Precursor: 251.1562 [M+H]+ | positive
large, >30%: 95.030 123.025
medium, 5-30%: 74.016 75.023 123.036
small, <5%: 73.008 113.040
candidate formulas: C14H19FN2O (+3.1 ppm), C12H24FO2P (-3.5 ppm), C13H24ClFO (-4.2 ppm), C14H22N2S (-5.8 ppm); 8 CHNOPSFCl formulas within 10 ppm
formula: C14H19FN2O
fragments: 123.025 C7H4FO+, 95.030 C6H4F+, 75.023 C6H3+
smiles: CC1CCCN(C(=O)c2ccc(F)cc2)C1CN
instrument: Bruker timsTOF Pro 2
collision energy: 60 eV
ccs: 159.4
